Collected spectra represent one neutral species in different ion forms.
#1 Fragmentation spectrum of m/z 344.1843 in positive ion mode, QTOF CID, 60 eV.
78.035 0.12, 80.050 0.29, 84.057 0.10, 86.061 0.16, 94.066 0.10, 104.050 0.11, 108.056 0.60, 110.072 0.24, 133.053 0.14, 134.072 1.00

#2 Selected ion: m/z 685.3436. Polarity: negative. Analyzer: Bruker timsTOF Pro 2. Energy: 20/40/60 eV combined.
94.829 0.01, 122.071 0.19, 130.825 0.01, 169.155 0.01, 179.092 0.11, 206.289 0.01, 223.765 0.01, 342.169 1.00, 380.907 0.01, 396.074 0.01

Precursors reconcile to 343.1770 from 344.1843 as [M+H]+, 343.1754 from 685.3436 as [2M-H]-.
Question: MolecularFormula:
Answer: C16H21N7O2
Question: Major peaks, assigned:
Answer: from the [M+H]+ precursor, 134.072 C7H8N3+, 110.072 C5H8N3+, 108.056 C5H6N3+, 86.061 C4H8NO+, 80.050 C5H6N+
Question: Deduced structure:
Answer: COC1CC(c2nc(C)n[nH]2)N(Cc2cc(-c3cnn(C)c3)no2)C1
